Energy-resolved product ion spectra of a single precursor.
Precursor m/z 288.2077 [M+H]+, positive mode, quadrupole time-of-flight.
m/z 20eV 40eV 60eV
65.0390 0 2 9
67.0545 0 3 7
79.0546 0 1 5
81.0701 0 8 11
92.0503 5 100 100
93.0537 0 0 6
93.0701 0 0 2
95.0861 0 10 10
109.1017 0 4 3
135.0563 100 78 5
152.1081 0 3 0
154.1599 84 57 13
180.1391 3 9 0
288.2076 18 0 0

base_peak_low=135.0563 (C7H7N2O+); base_peak_high=92.0503 (C6H6N+)
1. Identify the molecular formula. C17H25N3O
2. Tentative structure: O=C(NCc1ccccn1)N1CCC2(CCCCC2)CC1
